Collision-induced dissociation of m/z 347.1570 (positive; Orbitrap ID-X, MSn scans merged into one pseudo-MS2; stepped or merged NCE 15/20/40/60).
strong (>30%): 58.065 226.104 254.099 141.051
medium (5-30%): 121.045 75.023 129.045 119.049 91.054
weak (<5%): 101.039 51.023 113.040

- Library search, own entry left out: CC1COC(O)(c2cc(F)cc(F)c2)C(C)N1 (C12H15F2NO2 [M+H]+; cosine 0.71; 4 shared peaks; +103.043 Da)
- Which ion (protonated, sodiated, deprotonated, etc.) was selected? [M+H]+
- MolecularFormula: C19H20F2N2O2
- Assigned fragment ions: 254.099 C13H14F2NO2+, 226.104 C12H14F2NO+, 141.051 C8H7F2+, 121.045 C8H6F+, 101.039 C8H5+, 91.054 C7H7+, 75.023 C6H3+, 58.065 C3H8N+
- Structure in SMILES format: c1ccc(NC(=O)C(C)(C)NC(=O)C(C)c2c(F)cccc2F)cc1
